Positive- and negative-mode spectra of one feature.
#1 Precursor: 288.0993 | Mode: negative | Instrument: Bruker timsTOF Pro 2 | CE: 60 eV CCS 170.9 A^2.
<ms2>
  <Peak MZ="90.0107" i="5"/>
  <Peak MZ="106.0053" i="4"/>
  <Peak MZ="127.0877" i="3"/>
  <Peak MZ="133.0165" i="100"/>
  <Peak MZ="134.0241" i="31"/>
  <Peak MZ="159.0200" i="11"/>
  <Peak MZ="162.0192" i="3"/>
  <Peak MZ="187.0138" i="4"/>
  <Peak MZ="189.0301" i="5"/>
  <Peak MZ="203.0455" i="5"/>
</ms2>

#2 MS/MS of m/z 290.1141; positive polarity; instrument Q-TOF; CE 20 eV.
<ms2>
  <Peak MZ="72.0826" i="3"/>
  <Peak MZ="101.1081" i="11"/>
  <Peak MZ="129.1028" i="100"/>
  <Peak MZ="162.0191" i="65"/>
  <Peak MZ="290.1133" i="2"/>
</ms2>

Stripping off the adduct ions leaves 289.1066 from 288.0993 as [M-H]-; 289.1068 from 290.1141 as [M+H]+.
Question: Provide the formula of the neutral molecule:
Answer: C14H15N3O4
Question: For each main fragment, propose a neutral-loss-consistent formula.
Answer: from the [M-H]- precursor, 203.0455 C10H7N2O3-, 189.0301 C9H5N2O3-, 159.0200 C8H3N2O2-, 134.0241 C7H4NO2-, 133.0165 C7H3NO2-
Question: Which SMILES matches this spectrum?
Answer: CCN(C(=O)c1ccc2oc(=O)[nH]c2c1)C1CCNC1=O
